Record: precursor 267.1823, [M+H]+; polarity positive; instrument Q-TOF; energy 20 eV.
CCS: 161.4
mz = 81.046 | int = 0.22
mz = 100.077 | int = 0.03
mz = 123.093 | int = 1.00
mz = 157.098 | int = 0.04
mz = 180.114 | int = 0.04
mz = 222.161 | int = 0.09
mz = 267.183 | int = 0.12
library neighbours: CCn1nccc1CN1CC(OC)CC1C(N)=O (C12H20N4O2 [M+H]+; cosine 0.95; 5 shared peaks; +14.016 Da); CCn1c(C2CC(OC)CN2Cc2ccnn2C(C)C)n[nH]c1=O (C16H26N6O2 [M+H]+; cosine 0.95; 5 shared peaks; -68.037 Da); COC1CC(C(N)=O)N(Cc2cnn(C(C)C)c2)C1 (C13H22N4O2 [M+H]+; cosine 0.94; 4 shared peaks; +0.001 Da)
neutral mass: 266.1743
candidate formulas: C10H23FN4O3 (-1.5 ppm), C13H22N4O2 (+2.8 ppm), C12H27ClN2O2 (-4.1 ppm), C8H23ClN8 (+6.0 ppm), C12H26O6 (+7.8 ppm); 7 CHNOPSFCl formulas within 10 ppm
formula: C13H22N4O2
fragments: 222.161 C12H20N3O+, 123.093 C7H11N2+, 81.046 C4H5N2+
smiles: COC1CC(C(N)=O)N(Cc2ccnn2C(C)C)C1
